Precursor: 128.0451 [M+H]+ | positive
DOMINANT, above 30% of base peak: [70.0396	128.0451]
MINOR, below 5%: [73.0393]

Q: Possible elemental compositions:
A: C4H5N3O2 (-2.8 ppm)
Q: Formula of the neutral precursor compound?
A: C4H5N3O2
Q: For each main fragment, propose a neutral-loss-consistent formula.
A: 70.0396 C2H4N3+
Q: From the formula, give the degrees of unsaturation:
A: 4
Q: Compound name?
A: Azole-TP 1,2,4 triazole acetic acid
Q: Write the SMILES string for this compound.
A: O=C(O)Cn1cncn1
Q: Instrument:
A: Orbitrap ID-X
Q: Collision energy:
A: NCE 20%
